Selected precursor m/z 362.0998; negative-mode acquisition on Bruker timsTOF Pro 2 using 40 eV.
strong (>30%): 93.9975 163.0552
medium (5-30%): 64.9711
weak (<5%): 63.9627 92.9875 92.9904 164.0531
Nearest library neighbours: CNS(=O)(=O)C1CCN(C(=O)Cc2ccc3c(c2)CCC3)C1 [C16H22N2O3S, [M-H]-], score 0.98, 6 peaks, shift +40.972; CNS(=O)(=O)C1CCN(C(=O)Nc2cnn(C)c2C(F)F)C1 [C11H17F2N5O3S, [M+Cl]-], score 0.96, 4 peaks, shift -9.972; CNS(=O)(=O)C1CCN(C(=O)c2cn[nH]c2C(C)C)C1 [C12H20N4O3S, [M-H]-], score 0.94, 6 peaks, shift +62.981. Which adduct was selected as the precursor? [M-H]-. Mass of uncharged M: 363.1064. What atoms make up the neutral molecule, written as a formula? C14H19F2N3O4S. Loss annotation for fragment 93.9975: C13H14F2N2O2. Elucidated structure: CNS(=O)(=O)C1CCN(C(=O)NCc2ccc(OC(F)F)cc2)C1.
